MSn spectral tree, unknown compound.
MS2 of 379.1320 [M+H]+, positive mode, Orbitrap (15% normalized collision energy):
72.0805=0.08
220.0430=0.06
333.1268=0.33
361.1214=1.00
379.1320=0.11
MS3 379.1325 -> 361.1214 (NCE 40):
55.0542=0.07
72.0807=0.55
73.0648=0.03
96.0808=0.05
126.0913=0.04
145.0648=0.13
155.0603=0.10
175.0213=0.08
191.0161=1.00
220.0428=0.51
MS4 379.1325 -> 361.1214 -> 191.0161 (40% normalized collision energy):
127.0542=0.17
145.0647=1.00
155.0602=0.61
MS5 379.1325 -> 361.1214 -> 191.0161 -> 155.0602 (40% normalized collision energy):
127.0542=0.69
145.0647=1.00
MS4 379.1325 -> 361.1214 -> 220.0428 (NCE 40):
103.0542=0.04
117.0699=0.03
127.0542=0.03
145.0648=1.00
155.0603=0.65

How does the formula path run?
C18H23N2O5S+ -(H2O)-> C18H21N2O4S+ -(C8H14N2O2)-> C10H7O2S+
C18H23N2O5S+ -(H2O)-> C18H21N2O4S+ -(C7H11NO2)-> C11H10NO2S+
formula	C18H22N2O5S
smiles	N(CCC(=O)NCC(C)(C)C(=O)O)S(=O)(=O)c1ccc2ccccc2c1
